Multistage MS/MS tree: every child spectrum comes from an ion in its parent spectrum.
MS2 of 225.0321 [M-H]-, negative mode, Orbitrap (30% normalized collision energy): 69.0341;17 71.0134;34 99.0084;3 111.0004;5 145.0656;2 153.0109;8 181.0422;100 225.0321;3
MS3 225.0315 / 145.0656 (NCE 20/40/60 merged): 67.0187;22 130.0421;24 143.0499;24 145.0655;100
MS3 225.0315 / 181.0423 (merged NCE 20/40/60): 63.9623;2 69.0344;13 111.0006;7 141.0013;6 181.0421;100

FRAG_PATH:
C11H10ClO3-, minus CHClO2 gives C10H9O-
C11H10ClO3-, minus CO2 gives C10H10ClO-
Formula: C11H11ClO3
Smiles: OC1(c2cccc(Cl)c2)CC(C(=O)O)C1
